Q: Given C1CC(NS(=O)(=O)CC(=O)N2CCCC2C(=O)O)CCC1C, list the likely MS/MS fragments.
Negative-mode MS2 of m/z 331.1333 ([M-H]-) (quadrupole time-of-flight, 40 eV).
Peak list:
major: m/z 168.1033 114.0562 138.0565
moderate: m/z 216.0700 140.1085 138.0931 76.9715 188.0749
